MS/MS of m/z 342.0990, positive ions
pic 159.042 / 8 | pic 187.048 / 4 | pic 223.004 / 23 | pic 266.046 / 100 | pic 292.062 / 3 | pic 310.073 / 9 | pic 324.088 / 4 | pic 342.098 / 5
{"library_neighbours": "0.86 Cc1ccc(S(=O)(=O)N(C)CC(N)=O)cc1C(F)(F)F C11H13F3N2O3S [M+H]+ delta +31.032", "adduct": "[M+H]+", "neutral_mass": "341.0909", "formula": "C13H18F3NO4S", "precursor_ion": "C13H19F3NO4S+", "smiles": "COCC(O)CN(C)S(=O)(=O)c1ccc(C(F)(F)F)cc1C", "name": "N-(2-hydroxy-3-methoxypropyl)-N,2-dimethyl-4-(trifluoromethyl)benzene-1-sulfonamide", "instrument": "Bruker timsTOF Pro 2", "collision_energy": "20 eV", "ccs": "168.2"}
